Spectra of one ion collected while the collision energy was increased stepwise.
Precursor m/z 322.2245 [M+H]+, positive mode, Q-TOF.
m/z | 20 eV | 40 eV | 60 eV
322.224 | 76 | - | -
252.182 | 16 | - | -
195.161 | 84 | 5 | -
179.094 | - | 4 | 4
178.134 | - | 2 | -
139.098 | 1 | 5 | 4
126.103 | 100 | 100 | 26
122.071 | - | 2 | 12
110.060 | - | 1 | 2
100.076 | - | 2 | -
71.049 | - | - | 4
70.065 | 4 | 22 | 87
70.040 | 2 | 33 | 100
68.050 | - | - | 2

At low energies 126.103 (C6H12N3+) dominates the spectrum; 70.040 (C2H4N3+) does so at high energies.
Question: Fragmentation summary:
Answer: 252.182 C12H22N5O+, 195.161 C10H19N4+, 126.103 C6H12N3+, 122.071 C6H8N3+, 70.065 C4H8N+, 70.040 C2H4N3+
Question: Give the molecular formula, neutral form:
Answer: C16H27N5O2
Question: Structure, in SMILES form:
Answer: CCCC(=O)NCC(=O)N1CCCC1c1nncn1CC(C)C
Question: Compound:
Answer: N-(2-{2-[4-(2-methylpropyl)-4H-1,2,4-triazol-3-yl]pyrrolidin-1-yl}-2-oxoethyl)butanamide
